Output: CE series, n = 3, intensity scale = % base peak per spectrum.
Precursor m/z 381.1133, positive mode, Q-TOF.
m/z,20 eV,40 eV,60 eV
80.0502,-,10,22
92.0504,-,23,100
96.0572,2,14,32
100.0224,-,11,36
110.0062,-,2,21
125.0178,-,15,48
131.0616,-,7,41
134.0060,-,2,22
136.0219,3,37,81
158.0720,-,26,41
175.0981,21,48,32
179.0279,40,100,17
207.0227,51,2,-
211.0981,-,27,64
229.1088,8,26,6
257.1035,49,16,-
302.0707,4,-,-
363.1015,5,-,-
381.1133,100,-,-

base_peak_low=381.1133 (C18H17N6O2S+); base_peak_high=92.0504 (C6H6N+)
adduct	[M+H]+
fragments	229.1088 C12H13N4O+; 211.0981 C12H11N4+; 179.0279 C8H7N2OS+; 175.0981 C9H11N4+; 158.0720 C9H8N3+; 125.0178 C5H5N2S+; 96.0572 C4H6N3+; 92.0504 C6H6N+
formula	C18H16N6O2S
smiles	O=C(CCc1nc(-c2ccsc2)no1)Nc1ccn(Cc2ccncc2)n1
